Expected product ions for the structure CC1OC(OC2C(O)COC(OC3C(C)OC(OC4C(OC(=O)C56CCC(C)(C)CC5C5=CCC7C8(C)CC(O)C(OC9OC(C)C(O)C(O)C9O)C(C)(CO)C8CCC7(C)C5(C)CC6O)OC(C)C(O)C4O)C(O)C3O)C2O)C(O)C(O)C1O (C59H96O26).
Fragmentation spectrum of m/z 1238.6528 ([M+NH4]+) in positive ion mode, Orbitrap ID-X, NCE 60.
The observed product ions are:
# STRONG [over 30%]
119.0851,111.0439 [C6H7O2+],85.0281 [C4H5O2+],83.0489 [C5H7O+],71.0489 [C4H7O+]
